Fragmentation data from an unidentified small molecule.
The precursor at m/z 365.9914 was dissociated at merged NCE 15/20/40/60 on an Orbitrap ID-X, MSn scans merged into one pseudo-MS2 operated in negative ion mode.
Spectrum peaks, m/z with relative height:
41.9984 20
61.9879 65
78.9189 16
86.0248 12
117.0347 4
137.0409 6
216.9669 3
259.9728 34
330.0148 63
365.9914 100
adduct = [M+Cl]-
neutral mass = 331.0219
fragments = 330.0148 C13H14BrFNO3-, 259.9728 C9H8BrFNO2-, 86.0248 C3H4NO2-, 78.9189 Br-, 41.9984 CNO-
neutral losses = ClH (hydrogen chloride) to 330.0148
formula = C13H15BrFNO3
rdbe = 6
smiles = CC(O)(C(=O)NC1CC(O)C1)c1ccc(F)c(Br)c1
